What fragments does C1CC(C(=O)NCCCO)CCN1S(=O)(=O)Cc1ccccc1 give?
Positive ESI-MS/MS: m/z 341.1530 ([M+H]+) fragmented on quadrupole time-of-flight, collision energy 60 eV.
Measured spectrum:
- tall [>30%]: 91.0551
- medium [5-30%]: 82.0657 / 112.0228
- short [<5%]: 65.0396 / 80.0500
Ion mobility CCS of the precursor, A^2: 172.7
